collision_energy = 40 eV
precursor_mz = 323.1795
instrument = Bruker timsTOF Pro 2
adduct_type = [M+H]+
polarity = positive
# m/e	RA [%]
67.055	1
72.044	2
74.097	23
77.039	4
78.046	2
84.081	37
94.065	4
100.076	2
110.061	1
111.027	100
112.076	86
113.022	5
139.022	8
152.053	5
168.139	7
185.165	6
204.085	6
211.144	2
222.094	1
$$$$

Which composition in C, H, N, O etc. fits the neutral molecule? C17H26N2O2S. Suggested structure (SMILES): CCN(CC)C(=O)C1CCN(C(=O)Cc2ccc(C)s2)CC1.
